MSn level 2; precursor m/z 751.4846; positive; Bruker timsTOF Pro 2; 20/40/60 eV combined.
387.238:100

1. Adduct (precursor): [2M+Na]+
2. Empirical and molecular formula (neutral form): C19H32N4O3
3. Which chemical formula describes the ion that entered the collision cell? C38H64N8NaO6+
